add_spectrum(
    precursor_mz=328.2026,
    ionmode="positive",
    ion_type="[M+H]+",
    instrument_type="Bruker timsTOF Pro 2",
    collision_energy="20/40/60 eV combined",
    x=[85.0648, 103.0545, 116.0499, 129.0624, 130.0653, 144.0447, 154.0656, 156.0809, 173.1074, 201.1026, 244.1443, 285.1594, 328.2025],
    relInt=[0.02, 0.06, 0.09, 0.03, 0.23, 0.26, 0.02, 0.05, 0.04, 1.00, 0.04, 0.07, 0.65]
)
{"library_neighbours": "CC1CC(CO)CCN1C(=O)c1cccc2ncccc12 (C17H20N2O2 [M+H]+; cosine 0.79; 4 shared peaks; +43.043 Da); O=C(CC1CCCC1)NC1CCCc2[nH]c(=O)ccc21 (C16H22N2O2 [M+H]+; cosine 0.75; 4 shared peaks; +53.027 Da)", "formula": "C19H25N3O2", "rdbe": "9", "smiles": "NCCCn1ccc2cc(C(=O)N3CCOCC34CCC4)ccc21"}
